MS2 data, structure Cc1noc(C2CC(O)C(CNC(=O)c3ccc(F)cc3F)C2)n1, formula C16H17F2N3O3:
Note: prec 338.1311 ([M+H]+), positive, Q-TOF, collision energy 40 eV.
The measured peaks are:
big peaks (> 30 %): m/z 141.015 [C7H3F2O+]
mid-size peaks (5–30 %): m/z 79.055 107.050 113.020 [C6H3F2+] 163.087
small peaks (≤ 5 %): m/z 77.040 158.042 [C7H6F2NO+]
